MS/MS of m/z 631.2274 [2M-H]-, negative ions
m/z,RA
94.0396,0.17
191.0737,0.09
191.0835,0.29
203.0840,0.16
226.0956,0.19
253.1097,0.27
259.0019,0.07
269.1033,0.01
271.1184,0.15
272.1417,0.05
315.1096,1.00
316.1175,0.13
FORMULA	C15H16N4O4
FRAGMENTS	315.1096 C15H15N4O4-, 253.1097 C14H13N4O-, 191.0835 C10H11N2O2-, 94.0396 C4H4N3-
GROUPS	carboxylic acid, amide, pyridine, pyrazole
NAME	2-[3-(2-oxo-1,2,5,6,7,8-hexahydroquinoline-3-amido)-1H-pyrazol-1-yl]acetic acid
SMILES	O=C(O)Cn1ccc(NC(=O)c2cc3c([nH]c2=O)CCCC3)n1
INSTRUMENT	Bruker timsTOF Pro 2
COLLISION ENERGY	stepped 20/40/60 eV
CCS	210.7
